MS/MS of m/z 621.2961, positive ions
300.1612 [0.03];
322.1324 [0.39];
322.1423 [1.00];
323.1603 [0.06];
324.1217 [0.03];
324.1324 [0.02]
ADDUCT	[2M+Na]+
FORMULA	C18H21NO3
FRAGMENTS	322.1423 C18H21NNaO3+
INSTRUMENT	Bruker timsTOF Pro 2
COLLISION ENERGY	20 eV
CCS	269.8
